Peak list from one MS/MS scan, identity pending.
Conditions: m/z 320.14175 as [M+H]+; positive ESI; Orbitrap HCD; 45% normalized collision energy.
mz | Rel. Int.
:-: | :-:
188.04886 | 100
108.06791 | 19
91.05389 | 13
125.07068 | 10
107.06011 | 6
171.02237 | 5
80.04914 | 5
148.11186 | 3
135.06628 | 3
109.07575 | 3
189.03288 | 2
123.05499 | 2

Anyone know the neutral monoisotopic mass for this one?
319.1354
Peak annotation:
188.04886 C6H10N3O2S+, 171.02237 C6H7N2O2S+, 148.11186 C10H14N+, 108.06791 C6H8N2+, 107.06011 C6H7N2+, 91.05389 C7H7+
Which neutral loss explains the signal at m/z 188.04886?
C10H12
Elemental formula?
C16H21N3O2S
Identify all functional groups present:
sulfonamide; benzene ring; pyridine
Connectivity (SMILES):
Cc1cc(S(=O)(=O)NC(C)CCc2ccccc2)cnc1N
